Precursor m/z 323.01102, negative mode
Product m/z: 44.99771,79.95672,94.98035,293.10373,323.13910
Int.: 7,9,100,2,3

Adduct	[M+HCOO]-
Neutral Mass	278.0130
Formula	C6H14O8S2
Fragments	94.98035 CH3O3S-, 79.95672 O3S-
Class	Organic acids and derivatives > Organic sulfonic acids and derivatives > Organosulfonic acids and derivatives
Smiles	CS(=O)(=O)OCC(O)C(O)COS(C)(=O)=O
Name	Treosulfan
Instrument	Orbitrap ID-X
Collision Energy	merged NCE 15/20/60
